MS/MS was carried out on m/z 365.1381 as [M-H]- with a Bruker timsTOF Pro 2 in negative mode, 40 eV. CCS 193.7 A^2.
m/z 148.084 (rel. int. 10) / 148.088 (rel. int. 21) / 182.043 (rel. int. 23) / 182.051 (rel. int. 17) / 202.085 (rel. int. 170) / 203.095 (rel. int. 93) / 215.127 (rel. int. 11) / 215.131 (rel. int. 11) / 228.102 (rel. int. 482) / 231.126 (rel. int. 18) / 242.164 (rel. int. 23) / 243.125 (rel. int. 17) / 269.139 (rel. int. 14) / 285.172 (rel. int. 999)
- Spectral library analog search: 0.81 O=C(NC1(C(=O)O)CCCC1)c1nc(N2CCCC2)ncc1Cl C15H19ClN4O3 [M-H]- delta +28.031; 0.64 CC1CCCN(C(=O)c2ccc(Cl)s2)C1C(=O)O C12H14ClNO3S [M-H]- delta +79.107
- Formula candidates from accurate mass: C14H27Cl2F3N2O (+0.3 ppm), C17H23ClN4O3 (-1.3 ppm), C10H19F5N6O3 (+4.1 ppm), C18H21ClF2N4 (+8.5 ppm); 91 CHNOPSFCl formulas within 10 ppm
- Empirical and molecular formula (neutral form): C17H23ClN4O3
- Top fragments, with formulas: 285.172 C16H21N4O-
- What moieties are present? carboxylic acid; amide; pyrrolidine; pyrimidine; aryl chloride
- Translate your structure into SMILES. CC1CCC(NC(=O)c2nc(N3CCCC3)ncc2Cl)(C(=O)O)CC1
- Best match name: 1-[5-chloro-2-(pyrrolidin-1-yl)pyrimidine-4-amido]-4-methylcyclohexane-1-carboxylic acid
